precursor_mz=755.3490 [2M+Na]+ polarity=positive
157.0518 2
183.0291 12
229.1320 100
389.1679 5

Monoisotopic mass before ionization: 366.1804. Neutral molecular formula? C19H22N6O2. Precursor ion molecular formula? C38H44N12NaO4+. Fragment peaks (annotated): 229.1320 C12H18N2NaO+; 183.0291 C9H3N4O+. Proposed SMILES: c12ccccn1nc(NC(=O)NC1CCCN(c3cccc(OC)c3)C1)n2. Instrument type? Bruker timsTOF Pro 2. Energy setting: 60 eV. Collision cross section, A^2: 259.2.
